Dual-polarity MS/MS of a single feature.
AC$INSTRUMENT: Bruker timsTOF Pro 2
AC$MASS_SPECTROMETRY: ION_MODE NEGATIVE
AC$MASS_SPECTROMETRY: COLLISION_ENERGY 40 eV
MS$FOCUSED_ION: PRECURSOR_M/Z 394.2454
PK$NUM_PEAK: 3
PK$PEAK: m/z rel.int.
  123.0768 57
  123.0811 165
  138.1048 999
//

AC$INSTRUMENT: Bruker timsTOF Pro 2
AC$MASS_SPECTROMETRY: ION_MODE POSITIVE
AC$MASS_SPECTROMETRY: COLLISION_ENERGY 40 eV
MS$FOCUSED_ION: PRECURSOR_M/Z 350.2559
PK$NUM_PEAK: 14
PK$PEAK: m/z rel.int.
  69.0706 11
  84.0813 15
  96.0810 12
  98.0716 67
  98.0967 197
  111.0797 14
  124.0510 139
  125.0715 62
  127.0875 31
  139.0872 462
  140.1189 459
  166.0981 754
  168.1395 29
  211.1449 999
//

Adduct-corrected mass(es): 349.2472 from 394.2454 as [M+HCOO]-; 349.2486 from 350.2559 as [M+H]+.
Question: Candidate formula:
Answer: C18H31N5O2
Question: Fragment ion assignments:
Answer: from the [M+H]+ precursor, 211.1449 C11H19N2O2+; 166.0981 C8H12N3O+; 140.1189 C7H14N3+; 139.0872 C7H11N2O+; 98.0967 C6H12N+
Question: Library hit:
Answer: 3-(1-methyl-3-propyl-1H-pyrazol-5-yl)-1-{1-[(oxolan-3-yl)methyl]piperidin-4-yl}urea
Question: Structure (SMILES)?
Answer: CCCc1cc(NC(=O)NC2CCN(CC3CCOC3)CC2)n(C)n1
